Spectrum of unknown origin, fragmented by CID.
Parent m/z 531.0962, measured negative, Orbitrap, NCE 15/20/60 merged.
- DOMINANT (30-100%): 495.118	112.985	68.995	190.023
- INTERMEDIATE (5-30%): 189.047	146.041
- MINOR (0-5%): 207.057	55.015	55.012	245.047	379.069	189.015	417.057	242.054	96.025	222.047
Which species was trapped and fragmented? [M+Cl]-
MONOISOTOPIC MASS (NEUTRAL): 496.1271
The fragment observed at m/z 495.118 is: C24H15F4N6O2-
Formula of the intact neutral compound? C24H16F4N6O2
What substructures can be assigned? amide, nitrile, benzene ring, pyridine, pyrazole, trifluoromethyl, aryl fluoride
Any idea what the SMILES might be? Cc1c(NC(=O)c2cc(C(N)=O)nc3cc(F)ccc23)c(C(F)(F)F)nn1Cc1ccc(C#N)cc1
